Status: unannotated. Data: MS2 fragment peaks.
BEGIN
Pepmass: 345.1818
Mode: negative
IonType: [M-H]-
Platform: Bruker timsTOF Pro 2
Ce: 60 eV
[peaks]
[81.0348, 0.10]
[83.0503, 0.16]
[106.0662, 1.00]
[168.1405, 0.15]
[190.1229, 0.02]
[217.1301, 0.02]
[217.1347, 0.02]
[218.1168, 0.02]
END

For [M-H]- the neutral molecule weighs 345.1818 + 1.0073 = 346.1891.
Taking C19H26N2O4 from the 39 candidates at 10 ppm (-0.5 ppm error, RDBE 8).
Fragment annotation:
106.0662 C7H8N-, loss of C12H17NO4
83.0503 C5H7O-, loss of C14H18N2O3
81.0348 C5H5O-, loss of C14H20N2O3
Parts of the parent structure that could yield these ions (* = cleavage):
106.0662 *Nc1cc(*)ccc1C
83.0503 *C(=O)C(C)CC
Answer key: 4-methyl-3-[1-(2-methylbutanoyl)piperidine-3-amido]benzoic acid (C19H26N2O4); SMILES CCC(C)C(=O)N1CCCC(C(=O)Nc2cc(C(=O)O)ccc2C)C1
